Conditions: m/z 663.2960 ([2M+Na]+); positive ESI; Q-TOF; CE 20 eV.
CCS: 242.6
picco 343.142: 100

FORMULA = C20H20N2O2
PRECURSOR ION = C40H40N4NaO4+
FRAGMENTS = 343.142 C20H20N2NaO2+
